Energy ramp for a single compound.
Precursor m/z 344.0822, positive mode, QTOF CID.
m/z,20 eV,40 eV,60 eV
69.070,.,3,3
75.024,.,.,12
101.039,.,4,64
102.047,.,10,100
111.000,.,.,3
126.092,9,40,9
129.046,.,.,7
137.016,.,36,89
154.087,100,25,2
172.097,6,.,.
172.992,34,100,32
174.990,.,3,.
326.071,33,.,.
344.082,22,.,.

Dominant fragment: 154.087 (C8H12NO2+) at low energy, 102.047 (C8H6+) at high energy.
Question: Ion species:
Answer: [M+H]+
Question: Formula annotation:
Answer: C16H19Cl2NO3
Question: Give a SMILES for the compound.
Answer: CC(c1ccc(Cl)c(Cl)c1)N(C)C(=O)C1CCC(C(=O)O)C1
